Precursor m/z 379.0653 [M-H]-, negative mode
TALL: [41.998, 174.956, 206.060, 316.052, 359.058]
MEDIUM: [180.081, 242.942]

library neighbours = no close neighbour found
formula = C21H14ClFN2O2
fragments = 359.058 C21H12ClN2O2-, 206.060 C14H8NO-, 180.081 C13H10N-, 41.998 CNO-
class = Benzenoids / Fluorenes
smiles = O=C(NC(=O)c1c(F)cccc1Cl)NC1c2ccccc2-c2ccccc21
instrument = Orbitrap ID-X
collision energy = 20% (normalized)
